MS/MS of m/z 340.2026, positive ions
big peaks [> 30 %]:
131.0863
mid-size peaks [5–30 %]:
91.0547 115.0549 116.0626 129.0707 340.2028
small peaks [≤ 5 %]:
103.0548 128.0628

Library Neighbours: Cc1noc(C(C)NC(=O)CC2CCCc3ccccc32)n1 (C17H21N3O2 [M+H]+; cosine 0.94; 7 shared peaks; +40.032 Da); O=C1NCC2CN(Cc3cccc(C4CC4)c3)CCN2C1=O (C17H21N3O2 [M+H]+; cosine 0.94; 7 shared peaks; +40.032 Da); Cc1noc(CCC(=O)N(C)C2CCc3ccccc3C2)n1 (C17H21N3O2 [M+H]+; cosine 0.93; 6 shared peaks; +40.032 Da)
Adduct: [M+H]+
Candidate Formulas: C13H25N9S (-0.1 ppm), C20H25N3O2 (+1.9 ppm), C15H26ClN7 (+4.4 ppm), C13H22FN9O (+6.5 ppm), C13H30N3O5P (+8.9 ppm); 29 CHNOPSFCl formulas within 10 ppm
Formula: C20H25N3O2
Fragments: 131.0863 C10H11+, 129.0707 C10H9+, 116.0626 C9H8+, 115.0549 C9H7+, 91.0547 C7H7+
Diagnostic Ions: 91.0547 = benzyl/tropylium
Smiles: Cc1c(C2CN(Cc3ccc(C4CC4)cc3)CC2C(=O)O)cnn1C
Name: (3R,4S)-1-[(4-cyclopropylphenyl)methyl]-4-(1,5-dimethyl-1H-pyrazol-4-yl)pyrrolidine-3-carboxylic acid
Instrument: Bruker timsTOF Pro 2
Collision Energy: 20/40/60 eV combined
Ccs: 188.3
